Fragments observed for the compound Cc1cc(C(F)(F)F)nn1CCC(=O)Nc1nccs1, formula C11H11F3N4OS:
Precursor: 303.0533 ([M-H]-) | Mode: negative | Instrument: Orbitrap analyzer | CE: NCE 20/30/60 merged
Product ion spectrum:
mass=303.053, height=49 C11H10F3N4OS- | mass=153.012, height=10 | mass=149.032, height=100 | mass=129.026, height=11 | mass=101.020, height=6 | mass=99.002, height=2 C3H3N2S- | mass=81.014, height=8
